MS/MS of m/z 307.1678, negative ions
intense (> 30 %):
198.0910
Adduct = [M-H]-
Candidate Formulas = C17H20N6 (+0.4 ppm), C14H29FN2S2 (-1.8 ppm), C13H28N2O4S (-6.2 ppm), C11H25ClN6O2 (+7.5 ppm), C13H26ClFN4O (-9.2 ppm); 23 CHNOPSFCl formulas within 10 ppm
Formula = C17H20N6
Precursor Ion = C17H19N6-
Fragments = 198.0910 C11H10N4-
Smiles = CCn1cc(CNc2cccc(-c3nc(C4CC4)n[nH]3)c2)cn1
Instrument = Bruker timsTOF Pro 2
Collision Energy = 40 eV
Ccs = 191.9
